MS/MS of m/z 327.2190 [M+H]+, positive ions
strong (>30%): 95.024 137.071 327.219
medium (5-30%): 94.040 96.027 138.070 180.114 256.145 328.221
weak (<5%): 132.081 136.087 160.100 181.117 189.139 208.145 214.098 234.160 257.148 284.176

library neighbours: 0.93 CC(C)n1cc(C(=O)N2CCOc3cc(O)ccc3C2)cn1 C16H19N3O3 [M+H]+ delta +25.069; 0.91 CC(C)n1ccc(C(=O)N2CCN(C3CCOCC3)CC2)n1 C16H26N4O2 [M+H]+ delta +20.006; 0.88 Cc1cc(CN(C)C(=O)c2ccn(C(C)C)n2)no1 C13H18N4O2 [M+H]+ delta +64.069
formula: C19H26N4O
fragments: 256.145 C15H18N3O+; 189.139 C12H17N2+; 180.114 C9H14N3O+; 137.071 C7H9N2O+; 136.087 C7H10N3+; 95.024 C4H3N2O+; 94.040 C4H4N3+
smiles: CCC1CN(c2ccccc2)CCN1C(=O)c1ccn(C(C)C)n1
name: 2-ethyl-4-phenyl-1-[1-(propan-2-yl)-1H-pyrazole-3-carbonyl]piperazine
instrument: Bruker timsTOF Pro 2
collision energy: stepped 20/40/60 eV
ccs: 184.1
